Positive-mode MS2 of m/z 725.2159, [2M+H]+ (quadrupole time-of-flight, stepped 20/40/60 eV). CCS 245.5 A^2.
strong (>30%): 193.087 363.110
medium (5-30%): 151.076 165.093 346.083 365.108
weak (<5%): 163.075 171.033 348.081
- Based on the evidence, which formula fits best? C18H19ClN2O4
- Identify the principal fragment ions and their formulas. 363.110 C18H20ClN2O4+, 193.087 C11H13O3+, 171.033 C7H8ClN2O+, 165.093 C10H13O2+, 151.076 C9H11O2+
- Sum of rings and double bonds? 10
- Name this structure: 2-chloro-5-[3-(3,5-dimethoxyphenyl)propanamido]benzamide
- Suggested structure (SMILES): COc1cc(CCC(=O)Nc2ccc(Cl)c(C(N)=O)c2)cc(OC)c1
